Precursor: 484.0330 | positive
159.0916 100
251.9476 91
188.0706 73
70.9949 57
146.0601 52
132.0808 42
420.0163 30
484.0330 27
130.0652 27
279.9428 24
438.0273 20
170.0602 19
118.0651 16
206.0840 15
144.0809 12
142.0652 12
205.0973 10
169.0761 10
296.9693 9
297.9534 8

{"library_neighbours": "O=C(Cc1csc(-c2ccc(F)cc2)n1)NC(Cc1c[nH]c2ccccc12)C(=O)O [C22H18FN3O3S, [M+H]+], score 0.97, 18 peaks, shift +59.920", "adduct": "[M+H]+", "neutral_mass": "483.0252", "formula": "C22H18BrN3O3S", "smiles": "C(C(=O)NC(Cc1c[nH]c2ccccc12)C(=O)O)c1csc(-c2cccc(Br)c2)n1", "name": "(2S)-2-{2-[2-(3-bromophenyl)-1,3-thiazol-4-yl]acetamido}-3-(1H-indol-3-yl)propanoic acid", "instrument": "Orbitrap ID-X", "collision_energy": "stepped or merged NCE 20/30/60"}
